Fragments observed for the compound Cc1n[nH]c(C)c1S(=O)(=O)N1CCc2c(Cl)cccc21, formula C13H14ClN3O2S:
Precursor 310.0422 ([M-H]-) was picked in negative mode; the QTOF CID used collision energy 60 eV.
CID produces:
strong (>30%): 94.053
medium (5-30%): 110.047 158.017
Collision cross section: 175.1
